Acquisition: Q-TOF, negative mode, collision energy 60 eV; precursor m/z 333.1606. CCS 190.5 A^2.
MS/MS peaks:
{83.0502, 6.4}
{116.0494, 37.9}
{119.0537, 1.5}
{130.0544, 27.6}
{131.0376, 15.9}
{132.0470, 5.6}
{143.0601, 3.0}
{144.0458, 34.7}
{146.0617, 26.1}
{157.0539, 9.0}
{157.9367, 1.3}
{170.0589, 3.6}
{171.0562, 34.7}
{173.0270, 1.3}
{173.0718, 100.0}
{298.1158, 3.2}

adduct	[M-H]-
formula	C21H22N2O2
smiles	CCc1ccc(CCC(=O)NCc2cc(=O)[nH]c3ccccc23)cc1
name	3-(4-ethylphenyl)-N-[(2-oxo-1,2-dihydroquinolin-4-yl)methyl]propanamide
